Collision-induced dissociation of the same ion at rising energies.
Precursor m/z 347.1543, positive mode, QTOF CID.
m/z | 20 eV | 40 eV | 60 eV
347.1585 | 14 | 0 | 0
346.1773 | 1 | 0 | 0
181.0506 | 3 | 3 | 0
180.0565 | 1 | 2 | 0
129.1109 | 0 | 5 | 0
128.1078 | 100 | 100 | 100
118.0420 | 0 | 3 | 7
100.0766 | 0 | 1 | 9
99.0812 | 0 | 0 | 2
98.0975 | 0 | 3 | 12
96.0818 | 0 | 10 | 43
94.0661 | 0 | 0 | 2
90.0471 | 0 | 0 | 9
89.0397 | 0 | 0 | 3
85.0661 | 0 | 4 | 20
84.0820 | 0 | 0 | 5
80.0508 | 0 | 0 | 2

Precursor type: [M+H]+. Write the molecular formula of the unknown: C17H22N4O2S. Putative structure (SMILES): COC1CCCN(Cc2nnc(C(=O)Nc3ccc(C)cc3)s2)C1.
